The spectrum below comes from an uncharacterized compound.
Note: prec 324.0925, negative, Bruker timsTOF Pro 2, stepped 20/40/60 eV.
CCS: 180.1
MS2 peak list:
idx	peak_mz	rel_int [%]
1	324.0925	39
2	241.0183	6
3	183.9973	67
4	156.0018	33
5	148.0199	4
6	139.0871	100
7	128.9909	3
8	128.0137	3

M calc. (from [M-H]-): 324.0925 + 1.0073 = 325.0998 Da
10 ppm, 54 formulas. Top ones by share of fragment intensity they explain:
C15H17ClFN3O2 +1.4 ppm, 100%
C14H17FN3O3P +1.9 ppm, 100%
C13H13F2N5O3 +3.5 ppm, 98%
C17H16N3O2P +5.4 ppm, 100%
Coverage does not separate C15H17ClFN3O2 from C17H16N3O2P; the formula is C15H17ClFN3O2 (+1.4 ppm, RDBE 8).
Subformula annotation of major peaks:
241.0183 C10H7ClFN2O2-, loss of C5H9N
183.9973 C8H4ClFNO-, loss of C7H12N2O
156.0018 C7H4ClFN-, loss of C8H12N2O2
148.0199 C8H3FNO-, loss of C7H13ClN2O
139.0871 C7H11N2O-, loss of C8H5ClFNO
Which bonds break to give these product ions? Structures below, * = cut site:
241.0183 *C(=O)CN(*)C(=O)NCc1ccc(F)c(Cl)c1
183.9973 *C(=O)NCc1ccc(F)c(Cl)c1
156.0018 *NCc1ccc(F)c(Cl)c1
148.0199 *C(=O)NCc1ccc(F)c(*)c1
Identity: N-[(3-chloro-4-fluorophenyl)methyl]-3-(cyclopropylmethyl)-4-oxoimidazolidine-1-carboxamide, C15H17ClFN3O2, structure O=C1CN(C(=O)NCc2ccc(F)c(Cl)c2)CN1CC1CC1.
